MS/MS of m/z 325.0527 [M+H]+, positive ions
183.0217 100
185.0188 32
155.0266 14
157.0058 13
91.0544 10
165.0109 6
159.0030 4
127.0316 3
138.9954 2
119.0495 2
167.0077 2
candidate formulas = C13H13ClN4O2S (+2.0 ppm), C8H14Cl2N8S (+4.6 ppm), C21H8O4 (+9.8 ppm); 104 CHNOPSFCl formulas within 10 ppm
formula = C13H13ClN4O2S
fragments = 165.0109 C9H6ClO+, 157.0058 C7H6ClO2+, 155.0266 C8H8ClO+, 91.0544 C7H7+
diagnostic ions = 91.0544 = benzyl/tropylium
smiles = Nc1cc(N)nc(SCc2cc(Cl)c3c(c2)OCCO3)n1
instrument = Bruker timsTOF Pro 2
collision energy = 40 eV
ccs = 170.3
